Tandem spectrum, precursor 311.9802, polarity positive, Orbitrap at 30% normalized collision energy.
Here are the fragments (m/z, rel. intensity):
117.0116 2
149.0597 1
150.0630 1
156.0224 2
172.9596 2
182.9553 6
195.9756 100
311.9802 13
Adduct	[M+H]+
Neutral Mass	310.9728
Formula	C11H10BrN3OS
Fragments	195.9756 C8H7BrN+
Rdbe	8
Smiles	CC(=NNC1=NC(=O)CS1)c1ccc(Br)cc1
